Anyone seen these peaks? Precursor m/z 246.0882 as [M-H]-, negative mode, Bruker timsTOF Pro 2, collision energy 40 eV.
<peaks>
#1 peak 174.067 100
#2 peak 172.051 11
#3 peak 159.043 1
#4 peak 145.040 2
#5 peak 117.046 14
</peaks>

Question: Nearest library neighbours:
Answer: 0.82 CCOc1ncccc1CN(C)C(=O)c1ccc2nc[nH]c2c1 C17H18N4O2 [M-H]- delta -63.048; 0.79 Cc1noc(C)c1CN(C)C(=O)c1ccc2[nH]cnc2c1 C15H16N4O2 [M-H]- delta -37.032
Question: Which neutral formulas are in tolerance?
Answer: C12H13N3O3 (-0.9 ppm), C7H14ClN7O (+2.6 ppm), C7H16F3N3OS (-4.6 ppm), C10H12F3N3O (+9.0 ppm); 13 CHNOPSFCl formulas within 10 ppm
Question: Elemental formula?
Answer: C12H13N3O3
Question: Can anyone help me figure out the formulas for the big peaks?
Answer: 174.067 C9H8N3O-; 172.051 C9H6N3O-; 117.046 C7H5N2-
Question: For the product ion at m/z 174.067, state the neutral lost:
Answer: C3H4O2
Question: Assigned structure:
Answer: CN(CCC(=O)O)c1nc2ccccc2c(=O)[nH]1
